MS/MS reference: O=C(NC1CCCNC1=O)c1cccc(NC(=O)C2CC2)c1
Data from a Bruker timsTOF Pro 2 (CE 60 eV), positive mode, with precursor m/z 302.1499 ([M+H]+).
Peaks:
69.0339 [395](C4H5O+)  90.0342 [356](C6H4N+)  92.0499 [999](C6H6N+)  105.0706 [252]  115.0546 [417]  117.0578 [911](C8H7N+)  160.0764 [389](C10H10NO+)  188.0709 [300](C11H10NO2+)
Collision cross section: 174.9
